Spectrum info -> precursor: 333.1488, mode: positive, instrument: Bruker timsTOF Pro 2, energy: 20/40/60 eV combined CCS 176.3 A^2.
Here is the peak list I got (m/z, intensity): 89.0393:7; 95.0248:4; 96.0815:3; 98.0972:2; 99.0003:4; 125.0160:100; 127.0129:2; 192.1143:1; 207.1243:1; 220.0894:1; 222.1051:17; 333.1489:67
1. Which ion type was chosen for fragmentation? [M+H]+
2. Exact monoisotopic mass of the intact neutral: 332.1404
3. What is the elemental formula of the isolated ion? C17H22ClN4O+
4. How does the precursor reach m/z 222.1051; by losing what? C4H5N3O
5. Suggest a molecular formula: C17H21ClN4O
6. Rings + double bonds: 9
7. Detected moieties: amide; tertiary amine; benzene ring; piperidine; pyrazole; aryl chloride
8. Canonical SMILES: O=C(NCC1CCN(Cc2ccccc2Cl)CC1)c1cc[nH]n1
